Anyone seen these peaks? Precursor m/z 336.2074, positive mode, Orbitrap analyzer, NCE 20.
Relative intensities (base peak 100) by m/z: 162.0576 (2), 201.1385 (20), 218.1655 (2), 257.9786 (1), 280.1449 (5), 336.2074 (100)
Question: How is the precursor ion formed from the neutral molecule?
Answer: [M+H]+
Question: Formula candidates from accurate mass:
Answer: C21H25N3O (+1.1 ppm), C8H24F3N9O2 (-1.1 ppm), C18H26FN3O2 (-2.3 ppm); 11 CHNOPSFCl formulas within 5 ppm
Question: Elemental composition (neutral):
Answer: C21H25N3O
Question: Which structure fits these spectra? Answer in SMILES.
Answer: CC(C)Cn1c(C(C)NC(=O)Cc2ccccc2)nc2ccccc21
